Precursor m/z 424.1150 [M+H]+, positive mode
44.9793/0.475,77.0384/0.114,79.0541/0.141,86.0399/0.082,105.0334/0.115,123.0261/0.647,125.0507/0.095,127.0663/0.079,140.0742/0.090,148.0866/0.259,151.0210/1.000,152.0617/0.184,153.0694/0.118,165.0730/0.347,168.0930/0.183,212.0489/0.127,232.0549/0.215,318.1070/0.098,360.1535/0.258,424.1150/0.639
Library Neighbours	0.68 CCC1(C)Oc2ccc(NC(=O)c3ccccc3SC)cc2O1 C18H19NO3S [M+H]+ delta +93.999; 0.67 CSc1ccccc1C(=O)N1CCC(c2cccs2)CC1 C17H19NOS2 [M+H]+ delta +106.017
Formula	C19H22FN3O3S2
Precursor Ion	C19H23FN3O3S2+
Diagnostic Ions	77.0384 = phenyl
Smiles	CC(C)Sc1ccc(CC(=O)Nc2cc3c(cc2F)N(C)S(=O)(=O)N3C)cc1
Instrument	Orbitrap ID-X, MSn scans merged into one pseudo-MS2
Collision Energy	merged NCE 20/30/40/60
